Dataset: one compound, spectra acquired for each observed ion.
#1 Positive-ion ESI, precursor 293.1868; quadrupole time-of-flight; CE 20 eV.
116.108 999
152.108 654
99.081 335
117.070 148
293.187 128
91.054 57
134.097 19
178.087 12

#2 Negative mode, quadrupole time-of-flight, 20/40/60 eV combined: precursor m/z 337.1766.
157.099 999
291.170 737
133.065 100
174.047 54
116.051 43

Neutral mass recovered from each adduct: 292.1795 from 293.1868 as [M+H]+, 292.1784 from 337.1766 as [M+HCOO]-.
Question: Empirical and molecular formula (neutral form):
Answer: C16H24N2O3
Question: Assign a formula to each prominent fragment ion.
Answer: from the [M+HCOO]- precursor, 291.170 C16H23N2O3-, 157.099 C7H13N2O2-, 133.065 C9H9O-, 116.051 C8H6N-
Question: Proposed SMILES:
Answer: CC(NC(=O)NC(CO)Cc1ccccc1)C1CCCO1
